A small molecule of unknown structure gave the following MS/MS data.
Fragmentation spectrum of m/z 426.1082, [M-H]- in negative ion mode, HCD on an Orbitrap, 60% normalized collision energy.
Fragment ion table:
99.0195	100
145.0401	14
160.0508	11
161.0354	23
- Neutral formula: C24H17N3O5
- Enter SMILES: O=C(COC(=O)Cc1coc2ccc3ccccc3c12)Nc1nnc(-c2ccccc2)o1
- What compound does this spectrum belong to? LtaS-IN-1
